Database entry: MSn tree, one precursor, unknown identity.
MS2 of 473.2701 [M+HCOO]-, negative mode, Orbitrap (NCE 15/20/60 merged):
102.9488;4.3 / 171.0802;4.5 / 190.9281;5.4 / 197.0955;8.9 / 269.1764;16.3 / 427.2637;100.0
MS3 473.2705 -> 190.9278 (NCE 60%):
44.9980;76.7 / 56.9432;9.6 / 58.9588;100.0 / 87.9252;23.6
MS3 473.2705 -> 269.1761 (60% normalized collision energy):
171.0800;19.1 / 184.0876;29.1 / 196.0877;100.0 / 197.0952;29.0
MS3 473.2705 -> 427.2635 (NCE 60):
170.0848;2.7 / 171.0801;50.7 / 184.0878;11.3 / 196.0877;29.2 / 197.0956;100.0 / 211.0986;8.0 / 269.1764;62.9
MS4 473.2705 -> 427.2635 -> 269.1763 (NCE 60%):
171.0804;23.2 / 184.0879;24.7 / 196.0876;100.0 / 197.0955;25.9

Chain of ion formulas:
C24H37N6O2S- -(CH2O2)-> C23H35N6S- -(C7H14N2S)-> C16H21N4-
FORMULA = C23H36N6S
NAME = D-I03
SMILES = CCN(CC)CCNC(=S)Nc1ccc2nc(N3CCN(CC)CC3)cc(C)c2c1
